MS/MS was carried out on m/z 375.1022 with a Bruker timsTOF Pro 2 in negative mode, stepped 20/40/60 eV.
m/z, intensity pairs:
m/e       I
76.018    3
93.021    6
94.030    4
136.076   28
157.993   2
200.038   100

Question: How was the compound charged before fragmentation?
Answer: [M-H]-
Question: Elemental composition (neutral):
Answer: C18H20N2O5S
Question: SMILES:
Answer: c1(S(=O)(=O)N2CCC(C(=O)O)c3ccccc32)ccc(OC(C)C)nc1
